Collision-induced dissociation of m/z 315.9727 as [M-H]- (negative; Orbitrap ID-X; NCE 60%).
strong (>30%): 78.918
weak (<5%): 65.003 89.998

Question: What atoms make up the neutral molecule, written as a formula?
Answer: C13H8BrN3O2
Question: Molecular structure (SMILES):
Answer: N#Cc1ccc(C=NNC(=O)c2ccc(Br)o2)cc1
